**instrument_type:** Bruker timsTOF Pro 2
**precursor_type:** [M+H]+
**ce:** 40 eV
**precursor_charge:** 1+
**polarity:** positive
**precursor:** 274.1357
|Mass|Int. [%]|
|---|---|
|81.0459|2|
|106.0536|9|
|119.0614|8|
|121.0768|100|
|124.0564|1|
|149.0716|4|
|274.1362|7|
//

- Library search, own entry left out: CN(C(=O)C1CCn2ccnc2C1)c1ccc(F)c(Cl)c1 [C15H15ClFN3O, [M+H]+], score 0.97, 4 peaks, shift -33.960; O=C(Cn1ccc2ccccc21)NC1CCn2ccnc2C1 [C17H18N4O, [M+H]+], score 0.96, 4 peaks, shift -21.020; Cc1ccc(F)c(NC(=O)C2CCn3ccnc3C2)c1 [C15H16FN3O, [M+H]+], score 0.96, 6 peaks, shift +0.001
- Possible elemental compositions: C15H16FN3O (+2.5 ppm), C9H18F3N3O3 (-5.9 ppm), C10H16F5N3 (+7.3 ppm), C10H22F2NO3P (-7.7 ppm), C10H19N5O2S (+9.1 ppm); 16 CHNOPSFCl formulas within 10 ppm
- Formula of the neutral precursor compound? C15H16FN3O
- Fragment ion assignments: 149.0716 C8H9N2O+
- Annotation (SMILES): CN(C(=O)C1CCn2ccnc2C1)c1ccc(F)cc1
